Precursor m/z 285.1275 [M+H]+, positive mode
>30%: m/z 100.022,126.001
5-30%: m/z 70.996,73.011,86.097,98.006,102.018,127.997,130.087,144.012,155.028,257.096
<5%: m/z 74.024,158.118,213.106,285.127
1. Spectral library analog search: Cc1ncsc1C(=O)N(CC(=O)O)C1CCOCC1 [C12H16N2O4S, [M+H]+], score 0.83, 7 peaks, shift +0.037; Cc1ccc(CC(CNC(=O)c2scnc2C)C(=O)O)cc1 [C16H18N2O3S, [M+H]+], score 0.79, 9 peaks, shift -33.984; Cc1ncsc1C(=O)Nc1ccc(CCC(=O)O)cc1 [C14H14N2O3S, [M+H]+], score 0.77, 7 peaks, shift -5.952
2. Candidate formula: C13H20N2O3S
3. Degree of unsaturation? 5
4. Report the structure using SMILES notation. CCOC(=O)CN(CC(C)C)C(=O)c1scnc1C
5. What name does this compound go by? ethyl 2-[1-(4-methyl-1,3-thiazol-5-yl)-N-(2-methylpropyl)formamido]acetate
6. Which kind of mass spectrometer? Bruker timsTOF Pro 2
7. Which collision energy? 40 eV
8. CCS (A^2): 168.8
